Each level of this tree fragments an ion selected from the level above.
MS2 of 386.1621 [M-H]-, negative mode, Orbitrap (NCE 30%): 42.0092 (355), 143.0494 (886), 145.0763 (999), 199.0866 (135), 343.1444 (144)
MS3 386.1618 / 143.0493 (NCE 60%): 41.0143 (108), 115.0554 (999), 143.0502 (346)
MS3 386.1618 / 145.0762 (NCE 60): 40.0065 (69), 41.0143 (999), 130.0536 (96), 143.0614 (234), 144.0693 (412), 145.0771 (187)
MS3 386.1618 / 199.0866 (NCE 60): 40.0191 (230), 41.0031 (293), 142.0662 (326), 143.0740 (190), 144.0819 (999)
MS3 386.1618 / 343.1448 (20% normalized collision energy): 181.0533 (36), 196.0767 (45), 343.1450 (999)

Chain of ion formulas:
C22H20N5O2-, minus C12H13N5O gives C10H7O-
FORMULA: C22H21N5O2
SMILES: Cc1ccc(-n2nnnc2CNC(=O)COc2ccc3ccccc3c2)cc1C
